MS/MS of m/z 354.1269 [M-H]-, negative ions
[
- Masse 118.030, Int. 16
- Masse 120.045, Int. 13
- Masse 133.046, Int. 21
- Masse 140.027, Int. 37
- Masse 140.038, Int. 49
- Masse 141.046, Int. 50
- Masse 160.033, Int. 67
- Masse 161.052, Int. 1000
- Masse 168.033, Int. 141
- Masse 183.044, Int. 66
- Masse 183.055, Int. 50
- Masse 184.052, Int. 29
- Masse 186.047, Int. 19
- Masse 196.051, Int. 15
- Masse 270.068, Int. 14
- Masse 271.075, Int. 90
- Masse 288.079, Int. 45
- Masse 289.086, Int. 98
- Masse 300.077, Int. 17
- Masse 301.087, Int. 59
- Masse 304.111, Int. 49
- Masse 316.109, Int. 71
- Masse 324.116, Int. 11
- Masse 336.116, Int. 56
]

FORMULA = C19H18FN3O3
FRAGMENTS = 316.109 C19H14N3O2-; 168.033 C10H4N2O-; 161.052 C9H6FN2-
SMILES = COc1cccc(C(CO)NC(=O)c2c[nH]nc2-c2ccccc2F)c1
INSTRUMENT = Bruker timsTOF Pro 2
COLLISION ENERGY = 40 eV
CCS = 182.3
